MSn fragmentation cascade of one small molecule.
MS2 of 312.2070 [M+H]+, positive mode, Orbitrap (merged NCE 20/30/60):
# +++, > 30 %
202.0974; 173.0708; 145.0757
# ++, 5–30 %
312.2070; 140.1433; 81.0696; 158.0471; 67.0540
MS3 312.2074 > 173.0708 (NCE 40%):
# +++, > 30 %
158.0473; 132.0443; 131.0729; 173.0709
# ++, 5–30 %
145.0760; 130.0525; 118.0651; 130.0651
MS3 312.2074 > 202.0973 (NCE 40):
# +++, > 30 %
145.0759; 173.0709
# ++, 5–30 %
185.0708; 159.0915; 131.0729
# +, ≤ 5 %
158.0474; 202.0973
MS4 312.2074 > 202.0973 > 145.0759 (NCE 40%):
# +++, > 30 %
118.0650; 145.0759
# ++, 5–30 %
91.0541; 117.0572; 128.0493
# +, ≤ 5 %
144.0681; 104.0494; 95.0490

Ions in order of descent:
C19H26N3O+ -(C9H17N)-> C10H9N2O+
C19H26N3O+ -(C8H14)-> C11H12N3O+ -(C2H3NO)-> C9H9N2+
1. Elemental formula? C19H25N3O
2. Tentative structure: n1(C)ccc2ccc(NC(=O)N3CC4CCCCCCC43)cc21
